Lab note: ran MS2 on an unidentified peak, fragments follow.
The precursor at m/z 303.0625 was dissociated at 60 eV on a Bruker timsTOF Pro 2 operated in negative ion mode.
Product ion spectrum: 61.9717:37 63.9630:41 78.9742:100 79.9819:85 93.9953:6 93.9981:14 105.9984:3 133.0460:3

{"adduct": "[M-H]-", "formula": "C12H14F2N2O3S", "smiles": "NS(=O)(=O)CCNC(=O)C1CC1c1cc(F)ccc1F"}
